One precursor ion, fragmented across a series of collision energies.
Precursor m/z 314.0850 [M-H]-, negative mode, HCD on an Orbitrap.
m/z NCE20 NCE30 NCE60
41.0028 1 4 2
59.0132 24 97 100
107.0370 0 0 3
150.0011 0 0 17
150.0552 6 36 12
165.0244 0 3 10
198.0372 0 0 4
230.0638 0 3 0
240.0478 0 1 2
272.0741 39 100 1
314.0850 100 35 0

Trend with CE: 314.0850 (C17H16NO3S-) dominant early, 59.0132 (C2H3O2-) dominant late.
Main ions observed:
272.0741 C15H14NO2S-, 165.0244 C8H7NOS-, 150.0011 C7H4NOS-, 59.0132 C2H3O2-
Which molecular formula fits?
C17H17NO3S
Structural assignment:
CC(=O)Nc1ccc(Sc2ccccc2COC(C)=O)cc1
